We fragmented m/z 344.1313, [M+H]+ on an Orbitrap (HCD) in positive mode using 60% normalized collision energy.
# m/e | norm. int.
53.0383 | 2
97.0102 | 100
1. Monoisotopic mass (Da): 343.1242
2. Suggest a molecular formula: C19H21NO3S
3. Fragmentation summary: 97.0102 C5H5S+
4. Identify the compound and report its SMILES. C(NCc1ccc(OCc2cccs2)c(OCC)c1)c1ccco1
